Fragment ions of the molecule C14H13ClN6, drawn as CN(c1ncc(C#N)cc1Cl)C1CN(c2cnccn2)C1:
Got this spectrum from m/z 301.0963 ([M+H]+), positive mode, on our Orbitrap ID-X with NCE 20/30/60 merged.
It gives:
MAJOR [>30%]:
107.0600 / 134.0709 / 301.0969
MODERATE [5-30%]:
80.0491 / 96.0552 / 97.0392 / 108.0553 / 133.0631 / 135.0549 / 135.0787 / 192.0322 / 206.0480
